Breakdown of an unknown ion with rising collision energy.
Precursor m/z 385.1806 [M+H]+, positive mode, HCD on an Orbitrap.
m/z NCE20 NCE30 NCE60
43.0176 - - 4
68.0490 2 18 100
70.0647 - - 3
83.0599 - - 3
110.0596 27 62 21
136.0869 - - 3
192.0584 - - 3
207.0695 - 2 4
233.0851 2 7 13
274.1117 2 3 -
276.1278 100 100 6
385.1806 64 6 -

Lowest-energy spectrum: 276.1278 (C13H18N5S+) on top. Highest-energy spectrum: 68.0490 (C4H6N+) on top.
Fragmentation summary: 276.1278 C13H18N5S+; 233.0851 C11H13N4S+; 110.0596 C6H8NO+; 68.0490 C4H6N+. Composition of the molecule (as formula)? C19H24N6OS. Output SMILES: Cc1nc(C)c(-c2ccc(N3CCN(Cc4c(C)noc4C)CC3)nn2)s1.
